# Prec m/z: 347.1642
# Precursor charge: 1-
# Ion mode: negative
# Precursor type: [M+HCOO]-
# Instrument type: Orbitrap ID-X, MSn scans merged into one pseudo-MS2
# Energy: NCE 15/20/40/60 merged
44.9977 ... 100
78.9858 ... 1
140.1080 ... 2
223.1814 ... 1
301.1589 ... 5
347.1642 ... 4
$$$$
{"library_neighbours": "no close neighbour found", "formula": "C14H26N2O3S", "fragments": "301.1589 C14H25N2O3S-", "groups": "amide, sulfonamide, pyrrolidine", "smiles": "CC1(C)C(C(=O)NCC2CCN(S(C)(=O)=O)C2)C1(C)C", "name": "N-[(1-methanesulfonylpyrrolidin-3-yl)methyl]-2,2,3,3-tetramethylcyclopropane-1-carboxamide"}
